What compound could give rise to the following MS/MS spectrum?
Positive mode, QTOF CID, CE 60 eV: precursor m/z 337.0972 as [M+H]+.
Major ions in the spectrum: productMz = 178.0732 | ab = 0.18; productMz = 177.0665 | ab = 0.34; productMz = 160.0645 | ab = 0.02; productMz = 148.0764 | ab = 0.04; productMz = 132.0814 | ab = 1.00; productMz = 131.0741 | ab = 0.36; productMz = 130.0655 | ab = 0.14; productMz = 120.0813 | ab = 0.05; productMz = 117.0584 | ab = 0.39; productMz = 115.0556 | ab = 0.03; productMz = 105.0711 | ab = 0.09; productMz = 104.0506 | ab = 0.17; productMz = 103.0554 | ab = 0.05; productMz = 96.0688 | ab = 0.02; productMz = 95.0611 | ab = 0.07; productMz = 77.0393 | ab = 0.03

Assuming [M+H]+, subtracting the adduct gives 337.0972 - 1.0073 = 336.0899 Da for the neutral.
Taking C14H16N4O4S from the 94 candidates at 10 ppm (+2.1 ppm error, RDBE 9).
Explained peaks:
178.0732 C9H10N2O2+, loss of C5H7N2O2S
177.0665 C9H9N2O2+, loss of C5H8N2O2S
132.0814 C9H10N+, loss of C5H7N3O4S
131.0741 C9H9N+, loss of C5H8N3O4S
117.0584 C8H7N+, loss of C6H10N3O4S
Suggested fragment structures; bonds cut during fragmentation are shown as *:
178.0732 *N1CCCc2ccc([N+](=O)[O-])cc21
177.0665 *N1CCCc2ccc([N+](=O)[O-])cc21
132.0814 *c1ccc2c(c1)N(*)CCC2
131.0741 *c1ccc2c(c1)N(*)CCC2
Annotated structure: 1-[(1,2-dimethyl-1H-imidazol-4-yl)sulfonyl]-7-nitro-1,2,3,4-tetrahydroquinoline (C14H16N4O4S), Cc1nc(S(=O)(=O)N2CCCc3ccc([N+](=O)[O-])cc32)cn1C
Some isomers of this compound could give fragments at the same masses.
